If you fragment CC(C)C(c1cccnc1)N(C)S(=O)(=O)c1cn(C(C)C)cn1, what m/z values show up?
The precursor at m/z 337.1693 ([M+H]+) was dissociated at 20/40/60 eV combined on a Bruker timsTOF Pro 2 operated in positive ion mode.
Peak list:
65.039   3 = C5H5+ | 92.050   43 = C6H6N+ | 106.066   5 = C7H8N+ | 118.066   9 = C8H8N+ | 119.073   6 = C8H9N+ | 130.992   19 = C3H3N2O2S+ | 134.097   100 = C9H12N+ | 162.034   20 | 173.039   10 | 204.081   61 | 206.078   4 | 337.169   3 = C16H25N4O2S+
